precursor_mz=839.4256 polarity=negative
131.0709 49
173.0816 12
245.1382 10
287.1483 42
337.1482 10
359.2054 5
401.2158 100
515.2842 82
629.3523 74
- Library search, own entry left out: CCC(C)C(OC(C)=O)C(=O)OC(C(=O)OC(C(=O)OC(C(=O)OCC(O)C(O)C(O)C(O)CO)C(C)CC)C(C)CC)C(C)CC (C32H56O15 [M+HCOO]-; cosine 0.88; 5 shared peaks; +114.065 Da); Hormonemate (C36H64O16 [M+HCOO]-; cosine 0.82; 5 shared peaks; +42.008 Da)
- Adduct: [M+HCOO]-
- Give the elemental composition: C38H66O17
- What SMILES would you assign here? CCC(C)C(OC(C)=O)C(=O)OC(C(=O)OC(C(=O)OC(C(=O)OC(C(=O)OCC(O)C(O)C(O)C(O)CO)C(C)CC)C(C)CC)C(C)CC)C(C)CC
- Instrument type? Orbitrap ID-X
- Energy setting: 15% (normalized)
